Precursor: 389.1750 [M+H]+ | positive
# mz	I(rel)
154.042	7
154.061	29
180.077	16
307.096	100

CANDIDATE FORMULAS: C20H25ClN4O2 (+2.9 ppm), C16H30ClFO7 (+3.4 ppm), C12H30Cl2N8S (-3.6 ppm), C10H23ClF2N10O2 (+3.9 ppm); 53 CHNOPSFCl formulas within 5 ppm
FORMULA: C20H25ClN4O2
FRAGMENTS: 307.096 C14H16ClN4O2+; 180.077 C8H10N3O2+; 154.061 C6H8N3O2+
RDBE: 10
CLASS: Diazinanes / Piperazines
GROUPS: aniline nitrogen, benzene ring, piperazine, pyrimidine, aryl chloride
SMILES: O=c1cc(N2CCN(c3cccc(Cl)c3)CC2)[nH]c(=O)n1C1CCCCC1
INSTRUMENT: Orbitrap ID-X
COLLISION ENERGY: NCE 30
